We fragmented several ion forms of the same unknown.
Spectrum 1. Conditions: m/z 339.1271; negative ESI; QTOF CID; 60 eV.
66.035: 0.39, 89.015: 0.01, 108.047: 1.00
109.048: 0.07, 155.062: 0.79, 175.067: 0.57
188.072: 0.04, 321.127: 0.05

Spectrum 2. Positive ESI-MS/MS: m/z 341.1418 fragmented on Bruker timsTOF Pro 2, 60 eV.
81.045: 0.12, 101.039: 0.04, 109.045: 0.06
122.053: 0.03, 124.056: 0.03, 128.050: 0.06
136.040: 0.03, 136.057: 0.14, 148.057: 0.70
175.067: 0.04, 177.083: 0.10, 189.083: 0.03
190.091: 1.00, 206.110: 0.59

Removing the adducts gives 340.1344 from 339.1271 as [M-H]-, 340.1345 from 341.1418 as [M+H]+.
Q: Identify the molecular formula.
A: C18H17FN4O2
Q: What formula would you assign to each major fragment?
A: from the [M+H]+ precursor, 206.110 C11H13FN3+; 190.091 C11H11FN2+; 177.083 C10H10FN2+; 136.057 C8H7FN+; 81.045 C4H5N2+
Q: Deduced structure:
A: c1(CNC(=O)c2ccc(C)[nH]c2=O)ccc(-n2ccnc2C)c(F)c1
